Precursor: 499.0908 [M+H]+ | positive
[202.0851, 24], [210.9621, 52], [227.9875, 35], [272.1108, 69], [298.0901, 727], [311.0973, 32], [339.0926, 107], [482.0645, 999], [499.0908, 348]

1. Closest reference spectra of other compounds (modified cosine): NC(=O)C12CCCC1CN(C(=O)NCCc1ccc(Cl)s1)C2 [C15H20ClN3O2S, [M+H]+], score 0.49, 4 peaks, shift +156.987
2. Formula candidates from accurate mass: C25H23ClN2O3S2 (-0.7 ppm), C18H28ClN2O6PS2 (+4.1 ppm), C27H11FN8S (+4.8 ppm), C28H14ClF3N4 (-4.8 ppm); 284 CHNOPSFCl formulas within 5 ppm
3. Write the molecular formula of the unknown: C25H23ClN2O3S2
4. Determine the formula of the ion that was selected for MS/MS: C25H24ClN2O3S2+
5. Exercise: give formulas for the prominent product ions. 482.0645 C25H21ClNO3S2+; 298.0901 C17H16NO2S+; 272.1108 C16H18NOS+; 227.9875 C9H7ClNO2S+; 210.9621 C9H4ClO2S+
6. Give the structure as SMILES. O=C1CC(c2ccc(N3CCOCC3)cc2)(c2ccsc2)NC(=O)C1Sc1ccccc1Cl
7. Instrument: Orbitrap ID-X
8. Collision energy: NCE 20%
